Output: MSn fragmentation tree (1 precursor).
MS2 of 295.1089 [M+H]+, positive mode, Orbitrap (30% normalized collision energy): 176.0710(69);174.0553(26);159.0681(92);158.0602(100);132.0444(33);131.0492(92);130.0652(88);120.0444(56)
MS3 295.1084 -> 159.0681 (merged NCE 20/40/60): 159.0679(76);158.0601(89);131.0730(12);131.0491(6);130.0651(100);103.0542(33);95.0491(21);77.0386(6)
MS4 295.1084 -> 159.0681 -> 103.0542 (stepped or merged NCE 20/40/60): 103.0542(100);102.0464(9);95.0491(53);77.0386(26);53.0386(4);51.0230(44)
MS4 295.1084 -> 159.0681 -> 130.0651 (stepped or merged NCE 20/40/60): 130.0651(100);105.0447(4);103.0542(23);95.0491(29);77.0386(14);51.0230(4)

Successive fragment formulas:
C17H15N2O3+ -(C7H6NO2)-> C10H9NO+ -(C2H2NO)-> C8H7+
C17H15N2O3+ -(C7H6NO2)-> C10H9NO+ -(CHO)-> C9H8N+
Formula	C17H14N2O3
Class	1-benzopyrans
Smiles	O=C(Nc1ccccc1)C12CC1C(=NO)c1ccccc1O2
Name	PHCCC
